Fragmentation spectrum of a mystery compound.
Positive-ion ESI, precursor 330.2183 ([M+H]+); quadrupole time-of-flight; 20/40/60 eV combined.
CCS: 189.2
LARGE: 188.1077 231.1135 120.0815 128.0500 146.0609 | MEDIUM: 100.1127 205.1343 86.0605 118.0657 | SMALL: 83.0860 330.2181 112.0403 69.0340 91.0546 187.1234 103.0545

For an [M+H]+ ion, the uncharged species has mass 330.2183 - 1.0073 = 329.2110 Da.
19 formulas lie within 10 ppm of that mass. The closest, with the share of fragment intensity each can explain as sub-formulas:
C10H29FN7O2P +1.8 ppm, 70%
C19H27N3O2 +2.1 ppm, 100%
C9H25F2N9O2 +3.3 ppm, 62%
C14H28ClN7 +4.7 ppm, 81%
Fragment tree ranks C19H27N3O2 first (+2.1 ppm, RDBE 8).
What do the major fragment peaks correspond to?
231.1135 C13H15N2O2+, loss of C6H13N
188.1077 C12H14NO+, loss of C7H14N2O
146.0609 C9H8NO+, loss of C10H20N2O
128.0500 C9H6N+, loss of C10H22N2O2
120.0815 C8H10N+, loss of C11H18N2O2
Identified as O=C(NCCCC(=O)N1CCc2ccccc21)NC1CCCCC1 (molecular formula C19H27N3O2).
